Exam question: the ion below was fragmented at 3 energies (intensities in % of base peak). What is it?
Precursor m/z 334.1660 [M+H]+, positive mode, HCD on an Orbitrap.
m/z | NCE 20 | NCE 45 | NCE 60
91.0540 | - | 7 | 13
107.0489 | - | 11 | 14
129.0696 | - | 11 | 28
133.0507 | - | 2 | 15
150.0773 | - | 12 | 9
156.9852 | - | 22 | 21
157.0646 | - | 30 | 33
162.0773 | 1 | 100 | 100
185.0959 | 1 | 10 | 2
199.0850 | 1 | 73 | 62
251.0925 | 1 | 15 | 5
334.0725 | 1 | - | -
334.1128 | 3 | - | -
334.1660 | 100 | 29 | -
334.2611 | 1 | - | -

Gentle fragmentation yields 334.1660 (C19H20N5O+) as the main ion, while stronger fragmentation makes 162.0773 (C7H8N5+) the main ion.
{"formula": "C19H19N5O", "smiles": "Cn1ncc2c(N3CCCC4(C=Cc5ccccc5O4)C3)ncnc21"}
